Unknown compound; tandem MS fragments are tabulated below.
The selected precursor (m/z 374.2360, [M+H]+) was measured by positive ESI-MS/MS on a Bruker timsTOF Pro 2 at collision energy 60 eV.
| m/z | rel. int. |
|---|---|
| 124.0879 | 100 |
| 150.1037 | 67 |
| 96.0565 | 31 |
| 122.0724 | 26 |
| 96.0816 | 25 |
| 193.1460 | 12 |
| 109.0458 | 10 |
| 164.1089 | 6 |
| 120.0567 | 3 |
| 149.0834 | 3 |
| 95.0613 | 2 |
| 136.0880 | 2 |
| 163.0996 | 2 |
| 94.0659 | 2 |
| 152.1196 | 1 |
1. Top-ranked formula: C20H28FN5O
2. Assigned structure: CCN(Cc1cccc(F)c1)C(=O)CN1CCCC(c2nncn2CC)C1
3. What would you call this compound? N-ethyl-2-[3-(4-ethyl-4H-1,2,4-triazol-3-yl)piperidin-1-yl]-N-[(3-fluorophenyl)methyl]acetamide
